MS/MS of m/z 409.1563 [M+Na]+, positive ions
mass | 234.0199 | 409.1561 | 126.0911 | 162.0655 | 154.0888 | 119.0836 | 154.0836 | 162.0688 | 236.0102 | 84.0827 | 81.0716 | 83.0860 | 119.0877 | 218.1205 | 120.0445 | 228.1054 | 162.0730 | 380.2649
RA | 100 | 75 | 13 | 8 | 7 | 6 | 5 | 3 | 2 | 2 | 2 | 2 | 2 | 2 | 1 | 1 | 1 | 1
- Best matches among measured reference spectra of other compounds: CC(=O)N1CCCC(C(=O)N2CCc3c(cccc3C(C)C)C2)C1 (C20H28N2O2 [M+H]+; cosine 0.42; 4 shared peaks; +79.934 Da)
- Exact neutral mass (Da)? 386.1664
- Formula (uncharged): C21H26N2O3S
- What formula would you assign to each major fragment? 234.0199 C9H9NNaO3S+; 126.0911 C7H12NO+
- What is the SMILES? Cc1ccc(C2CC(C)N(C(=O)NCc3ccccc3S(C)(=O)=O)C2)cc1
- Instrument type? Bruker timsTOF Pro 2
- Energy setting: 40 eV
- CCS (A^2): 206.5
